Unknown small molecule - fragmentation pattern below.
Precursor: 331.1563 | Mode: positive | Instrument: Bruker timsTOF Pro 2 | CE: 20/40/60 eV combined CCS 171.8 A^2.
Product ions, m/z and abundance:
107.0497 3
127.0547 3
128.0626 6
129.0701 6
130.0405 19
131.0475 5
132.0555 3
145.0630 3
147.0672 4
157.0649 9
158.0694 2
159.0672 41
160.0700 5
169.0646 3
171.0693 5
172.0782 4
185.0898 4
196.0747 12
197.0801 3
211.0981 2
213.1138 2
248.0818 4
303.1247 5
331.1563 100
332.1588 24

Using [M+H]+, the arithmetic 331.1563 - 1.0073 gives 330.1490 Da for M.
Formula: C20H18N4O, +2.9 ppm, RDBE 14 (one of 48 candidates at 10 ppm).
Fragment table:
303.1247 C18H15N4O+, loss of ethylene (C2H4)
248.0818 C15H10N3O+, loss of C5H9N
172.0782 C11H10NO+, loss of C9H9N3
159.0672 C8H7N4+, loss of C12H12O
157.0649 C11H9O+, loss of C9H10N4
147.0672 C7H7N4+, loss of C13H12O
130.0405 C7H4N3+, loss of C13H15NO
129.0701 C10H9+, loss of C10H10N4O
128.0626 C10H8+, loss of C10H11N4O
Putative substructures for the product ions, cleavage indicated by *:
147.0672 *N(*)c1ccc2nccnc2n1
130.0405 *c1ccc2nccnc2n1
Result: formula C20H18N4O, SMILES C1=CC2(CCCN(c3ccc4nccnc4n3)C2)Oc2ccccc21
